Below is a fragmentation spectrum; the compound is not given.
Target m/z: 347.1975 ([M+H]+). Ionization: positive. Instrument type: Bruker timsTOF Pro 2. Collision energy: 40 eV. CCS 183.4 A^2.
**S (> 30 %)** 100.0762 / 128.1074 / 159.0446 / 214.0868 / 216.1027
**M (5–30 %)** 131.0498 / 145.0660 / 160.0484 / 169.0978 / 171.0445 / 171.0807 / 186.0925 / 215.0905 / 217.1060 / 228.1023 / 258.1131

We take [M+H]+, so the intact neutral weighs 347.1975 - 1.0073 = 346.1902 Da.
39 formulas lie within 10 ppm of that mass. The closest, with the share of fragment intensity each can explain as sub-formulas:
C10H28FN6O4P +2.5 ppm, 75%
C19H26N2O4 +2.8 ppm, 95%
C9H24F2N8O4 +3.9 ppm, 92%
C12H23FN8O3 +7.2 ppm, 68%
C16H28ClFN4O -9.7 ppm, 87%
Candidate C19H26N2O4 preferred (+2.8 ppm, RDBE 8); candidates such as C9H24F2N8O4 achieve the same coverage only with more heteroatom kinds.
Explaining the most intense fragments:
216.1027 C13H14NO2+, loss of C6H13NO2
214.0868 C13H12NO2+, loss of C6H15NO2
159.0446 C10H7O2+, loss of C9H20N2O2
128.1074 C7H14NO+, loss of C12H13NO3
100.0762 C5H10NO+, loss of C14H17NO3; methylene-morpholinium
The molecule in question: 3-(ethoxymethyl)-N-[1-(morpholin-4-yl)propan-2-yl]-1-benzofuran-2-carboxamide (C19H26N2O4), SMILES CCOCc1c(C(=O)NC(C)CN2CCOCC2)oc2ccccc12.
